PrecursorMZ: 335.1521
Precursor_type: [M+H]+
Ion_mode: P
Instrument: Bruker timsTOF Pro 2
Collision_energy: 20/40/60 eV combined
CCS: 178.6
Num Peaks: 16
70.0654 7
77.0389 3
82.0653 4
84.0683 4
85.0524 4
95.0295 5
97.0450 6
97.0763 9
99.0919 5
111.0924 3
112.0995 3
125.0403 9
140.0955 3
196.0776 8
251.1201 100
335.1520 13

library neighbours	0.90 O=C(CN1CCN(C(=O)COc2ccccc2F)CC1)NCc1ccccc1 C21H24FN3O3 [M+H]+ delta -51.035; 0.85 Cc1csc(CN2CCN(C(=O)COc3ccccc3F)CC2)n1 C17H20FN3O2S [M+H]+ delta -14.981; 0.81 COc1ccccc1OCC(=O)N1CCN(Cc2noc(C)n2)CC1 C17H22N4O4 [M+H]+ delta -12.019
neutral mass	334.1441
candidate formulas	C17H23N2O3P (+0.6 ppm), C13H20F2N4O4 (-1.3 ppm), C11H23ClN8S (-2.0 ppm), C16H19FN4O3 (+2.1 ppm), C13H24Cl2N6 (+2.6 ppm); 55 CHNOPSFCl formulas within 10 ppm
formula	C16H19FN4O3
precursor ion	C16H20FN4O3+
smiles	Cc1nc(CN2CCN(C(=O)COc3ccccc3F)CC2)no1
